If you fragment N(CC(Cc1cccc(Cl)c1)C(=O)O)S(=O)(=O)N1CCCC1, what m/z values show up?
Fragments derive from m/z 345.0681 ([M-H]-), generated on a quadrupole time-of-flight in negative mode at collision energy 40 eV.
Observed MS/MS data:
#mz RelativeIntensity
77.9660 8
78.9738 5
79.9578 19
80.9660 10
96.9600 3
107.9765 100
149.0391 29
273.9936 5
Ion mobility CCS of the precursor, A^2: 178.6
